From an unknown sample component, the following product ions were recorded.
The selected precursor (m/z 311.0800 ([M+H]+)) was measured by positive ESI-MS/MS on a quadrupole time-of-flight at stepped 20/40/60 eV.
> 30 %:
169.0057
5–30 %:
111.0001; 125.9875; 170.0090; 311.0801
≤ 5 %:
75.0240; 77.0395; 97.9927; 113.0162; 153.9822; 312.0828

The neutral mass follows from [M+H]+ as 311.0800 - 1.0073 = 310.0727 Da.
Taking C14H15ClN2O4 from the 66 candidates at 10 ppm (+2.2 ppm error, RDBE 8).
Interpretation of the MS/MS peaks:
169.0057 C8H6ClO2+, loss of C6H10N2O2
153.9822 C7H3ClO2+, loss of C7H13N2O2
125.9875 C6H3ClO+, loss of C8H13N2O3
111.0001 C6H4Cl+, loss of C8H12N2O4
Product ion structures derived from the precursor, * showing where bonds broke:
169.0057 *C(=O)c1ccc(Cl)cc1OC
153.9822 *Oc1cc(Cl)ccc1C(*)=O
125.9875 *Oc1cc(Cl)ccc1*
111.0001 *c1ccc(Cl)cc1*
The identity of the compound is COc1cc(Cl)ccc1C(=O)N1CC2(CN(C)C(=O)O2)C1, formula C14H15ClN2O4.
